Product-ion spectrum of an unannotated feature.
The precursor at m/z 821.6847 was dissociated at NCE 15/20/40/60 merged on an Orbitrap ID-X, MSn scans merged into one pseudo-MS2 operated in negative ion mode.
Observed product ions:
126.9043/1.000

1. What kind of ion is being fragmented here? [M+HCOO]-
2. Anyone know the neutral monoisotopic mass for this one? 776.6867
3. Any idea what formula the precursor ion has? C16H12I4NO6-
4. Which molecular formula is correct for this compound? C15H11I4NO4
5. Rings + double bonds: 9
6. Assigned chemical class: Organic acids and derivatives > Carboxylic acids and derivatives > Amino acids, peptides, and analogues
7. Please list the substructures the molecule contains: carboxylic acid, phenol, primary amine, benzene ring
8. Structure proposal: NC(Cc1cc(I)c(Oc2cc(I)c(O)c(I)c2)c(I)c1)C(=O)O
9. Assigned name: L-thyroxine
